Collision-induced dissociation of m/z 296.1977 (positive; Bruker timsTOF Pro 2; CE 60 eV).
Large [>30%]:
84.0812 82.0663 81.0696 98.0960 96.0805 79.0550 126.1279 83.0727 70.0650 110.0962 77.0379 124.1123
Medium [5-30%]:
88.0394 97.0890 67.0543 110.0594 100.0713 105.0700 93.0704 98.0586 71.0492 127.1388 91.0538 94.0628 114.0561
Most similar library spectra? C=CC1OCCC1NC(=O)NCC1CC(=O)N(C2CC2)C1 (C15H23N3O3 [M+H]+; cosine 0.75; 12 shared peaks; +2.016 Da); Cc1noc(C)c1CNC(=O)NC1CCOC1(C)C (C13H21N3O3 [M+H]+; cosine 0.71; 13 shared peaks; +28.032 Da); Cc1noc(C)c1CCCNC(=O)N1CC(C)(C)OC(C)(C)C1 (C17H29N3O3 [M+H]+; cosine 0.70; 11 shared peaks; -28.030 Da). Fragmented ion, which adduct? [M+H]+. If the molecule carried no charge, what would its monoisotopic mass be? 295.1896. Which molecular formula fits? C15H25N3O3. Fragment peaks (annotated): 98.0960 C6H12N+; 96.0805 C6H10N+; 84.0812 C5H10N+; 82.0663 C5H8N+; 81.0696 C6H9+. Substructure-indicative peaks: 84.0812 = tetrahydropyridinium (piperidine type). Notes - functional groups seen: alcohol; urea; piperidine. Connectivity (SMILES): CCc1onc(C)c1NC(=O)N1CCCC(CC)(CO)C1.
